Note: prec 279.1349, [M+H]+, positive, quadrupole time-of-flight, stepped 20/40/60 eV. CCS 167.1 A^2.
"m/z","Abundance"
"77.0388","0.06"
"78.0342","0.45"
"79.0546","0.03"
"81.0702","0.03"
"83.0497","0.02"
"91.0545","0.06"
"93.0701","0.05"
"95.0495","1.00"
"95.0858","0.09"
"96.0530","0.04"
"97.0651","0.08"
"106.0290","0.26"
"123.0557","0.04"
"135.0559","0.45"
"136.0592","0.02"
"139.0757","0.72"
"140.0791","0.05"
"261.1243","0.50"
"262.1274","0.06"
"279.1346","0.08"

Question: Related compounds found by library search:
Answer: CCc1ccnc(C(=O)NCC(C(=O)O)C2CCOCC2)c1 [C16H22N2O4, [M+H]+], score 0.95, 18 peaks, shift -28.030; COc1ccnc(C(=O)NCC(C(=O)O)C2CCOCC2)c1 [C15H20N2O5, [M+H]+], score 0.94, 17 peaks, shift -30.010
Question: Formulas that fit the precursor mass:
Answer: C14H18N2O4 (+3.5 ppm), C12H23FN2S2 (-3.8 ppm), C12H15FN6O (-5.4 ppm), C15H19FN2S (+8.4 ppm); 20 CHNOPSFCl formulas within 10 ppm
Question: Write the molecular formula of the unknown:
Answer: C14H18N2O4
Question: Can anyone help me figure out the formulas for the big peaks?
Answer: 261.1243 C14H17N2O3+, 139.0757 C8H11O2+, 135.0559 C7H7N2O+, 106.0290 C6H4NO+, 97.0651 C6H9O+, 95.0858 C7H11+, 95.0495 C6H7O+, 78.0342 C5H4N+
Question: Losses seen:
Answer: H2O (water) to 261.1243
Question: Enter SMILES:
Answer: O=C(NCC(C(=O)O)C1CCOCC1)c1ccccn1
